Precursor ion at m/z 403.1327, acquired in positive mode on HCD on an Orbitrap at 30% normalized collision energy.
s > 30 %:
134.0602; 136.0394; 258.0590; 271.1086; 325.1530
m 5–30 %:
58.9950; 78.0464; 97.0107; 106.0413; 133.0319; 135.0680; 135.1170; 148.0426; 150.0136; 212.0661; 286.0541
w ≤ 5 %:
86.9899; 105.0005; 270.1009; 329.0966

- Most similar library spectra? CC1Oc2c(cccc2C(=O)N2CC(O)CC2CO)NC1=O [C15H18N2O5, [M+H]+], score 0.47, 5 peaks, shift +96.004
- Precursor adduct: [M+H]+
- From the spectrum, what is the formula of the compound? C20H22N2O5S
- Which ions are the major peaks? 271.1086 C15H15N2O3+, 258.0590 C14H12NO2S+, 150.0136 C8H6OS+, 136.0394 C7H6NO2+, 134.0602 C8H8NO+
- Any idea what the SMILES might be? CCOC(=O)C1CSC(Cc2ccc(OCc3ccc([N+](=O)[O-])cc3)cc2)N1
